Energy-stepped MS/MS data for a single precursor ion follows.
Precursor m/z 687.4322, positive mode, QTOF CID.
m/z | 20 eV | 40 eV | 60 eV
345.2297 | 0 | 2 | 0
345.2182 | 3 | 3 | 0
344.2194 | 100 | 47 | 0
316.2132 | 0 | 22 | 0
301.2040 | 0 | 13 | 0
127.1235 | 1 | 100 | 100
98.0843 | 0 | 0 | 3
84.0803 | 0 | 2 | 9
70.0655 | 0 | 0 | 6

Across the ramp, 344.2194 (C17H26N7O+) is the base peak at the low end and 127.1235 (C7H15N2+) at the high end.
Q: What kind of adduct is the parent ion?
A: [2M+H]+
Q: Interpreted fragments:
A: 344.2194 C17H26N7O+; 127.1235 C7H15N2+
Q: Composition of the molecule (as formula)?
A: C17H25N7O
Q: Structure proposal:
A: Cc1ccc(NC(=O)C(C)N2CCN(C)CC2)cc1-n1nnnc1C
